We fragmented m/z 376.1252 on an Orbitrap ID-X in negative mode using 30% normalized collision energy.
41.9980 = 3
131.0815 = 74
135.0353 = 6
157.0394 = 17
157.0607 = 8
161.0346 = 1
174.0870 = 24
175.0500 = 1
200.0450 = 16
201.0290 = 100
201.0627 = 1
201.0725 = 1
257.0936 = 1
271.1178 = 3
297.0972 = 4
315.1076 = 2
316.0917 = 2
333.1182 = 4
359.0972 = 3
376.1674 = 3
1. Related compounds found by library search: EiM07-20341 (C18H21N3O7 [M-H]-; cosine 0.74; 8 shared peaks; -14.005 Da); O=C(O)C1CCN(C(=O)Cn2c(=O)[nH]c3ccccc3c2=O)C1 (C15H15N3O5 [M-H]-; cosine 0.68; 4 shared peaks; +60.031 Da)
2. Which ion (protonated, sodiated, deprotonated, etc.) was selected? [M-H]-
3. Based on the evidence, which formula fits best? C16H19N5O6
4. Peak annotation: 200.0450 C10H6N3O2-, 174.0870 C6H12N3O3-, 131.0815 C5H11N2O2-
5. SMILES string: NC(=O)NCCCC(NC(=O)Cn1c(=O)[nH]c2ccccc2c1=O)C(=O)O
